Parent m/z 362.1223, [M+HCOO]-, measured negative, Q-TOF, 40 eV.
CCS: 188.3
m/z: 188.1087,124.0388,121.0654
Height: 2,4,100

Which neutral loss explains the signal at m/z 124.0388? C12H14O5
Which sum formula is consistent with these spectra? C15H18F3NO3
Determine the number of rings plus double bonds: 6
Compound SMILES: Cc1cccc(C)c1OCC(=O)N1CCC(O)(C(F)(F)F)C1
